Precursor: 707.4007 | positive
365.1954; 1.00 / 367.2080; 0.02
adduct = [2M+Na]+
formula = C19H26N4O2
rdbe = 9
instrument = Bruker timsTOF Pro 2
collision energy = 60 eV
ccs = 253.6
